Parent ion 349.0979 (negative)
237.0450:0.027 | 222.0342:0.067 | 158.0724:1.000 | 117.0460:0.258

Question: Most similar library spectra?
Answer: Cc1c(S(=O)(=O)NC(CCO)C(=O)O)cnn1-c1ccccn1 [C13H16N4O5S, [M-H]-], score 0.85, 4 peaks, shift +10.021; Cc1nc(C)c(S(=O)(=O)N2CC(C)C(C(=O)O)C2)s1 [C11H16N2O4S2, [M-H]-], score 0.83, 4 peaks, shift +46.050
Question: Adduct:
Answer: [M-H]-
Question: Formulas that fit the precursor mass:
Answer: C15H18N4O4S (+0.9 ppm), C17H19ClF4O (-2.5 ppm), C12H24F2O5S2 (+5.3 ppm), C14H23Cl2F3O2 (+7.0 ppm); 101 CHNOPSFCl formulas within 10 ppm
Question: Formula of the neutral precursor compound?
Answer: C15H18N4O4S
Question: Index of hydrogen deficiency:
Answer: 9
Question: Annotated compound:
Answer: 2-methyl-1-{[5-methyl-1-(pyridin-2-yl)-1H-pyrazol-4-yl]sulfonyl}pyrrolidine-2-carboxylic acid
Question: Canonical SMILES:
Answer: Cc1c(S(=O)(=O)N2CCCC2(C)C(=O)O)cnn1-c1ccccn1
Question: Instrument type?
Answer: Bruker timsTOF Pro 2
Question: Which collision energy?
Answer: 40 eV
Question: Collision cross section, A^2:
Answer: 178.3
